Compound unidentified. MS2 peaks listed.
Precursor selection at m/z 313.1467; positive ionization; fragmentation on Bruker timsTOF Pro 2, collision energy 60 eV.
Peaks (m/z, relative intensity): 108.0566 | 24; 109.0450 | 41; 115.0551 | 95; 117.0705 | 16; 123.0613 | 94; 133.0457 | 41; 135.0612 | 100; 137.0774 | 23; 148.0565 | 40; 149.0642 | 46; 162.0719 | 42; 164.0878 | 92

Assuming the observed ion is [M+H]+, M is 313.1467 - 1.0073 = 312.1394 Da.
Taking C17H17FN4O from the 35 candidates at 10 ppm (+2.5 ppm error, RDBE 11).
My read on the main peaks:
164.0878 C10H11FN+, loss of C7H7N3O
162.0719 C10H9FN+, loss of C7H9N3O
149.0642 C9H8FN+, loss of C8H10N3O
135.0612 C9H8F+, loss of C8H10N4O
133.0457 C9H6F+, loss of C8H12N4O
123.0613 C8H8F+, loss of C9H10N4O
109.0450 C7H6F+, loss of C10H12N4O; fluorobenzyl
Annotated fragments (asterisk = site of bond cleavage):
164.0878 *CN1CCc2ccc(F)cc2C1
162.0719 *CN1CCc2ccc(F)cc2C1
149.0642 *N1CCc2ccc(F)cc2C1
135.0612 *CCc1ccc(F)cc1C*
The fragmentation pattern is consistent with Cn1cc(-c2cc(CN3CCc4ccc(F)cc4C3)on2)cn1, formula C17H17FN4O.
Isomers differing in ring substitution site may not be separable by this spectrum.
